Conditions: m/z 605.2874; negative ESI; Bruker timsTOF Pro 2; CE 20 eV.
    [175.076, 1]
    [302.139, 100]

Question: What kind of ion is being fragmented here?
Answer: [2M-H]-
Question: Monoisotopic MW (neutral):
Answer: 303.1471
Question: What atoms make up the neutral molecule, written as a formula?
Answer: C17H21NO4
Question: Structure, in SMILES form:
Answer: Cc1ccccc1C1CC1C(=O)N1CCOC(CC(=O)O)C1
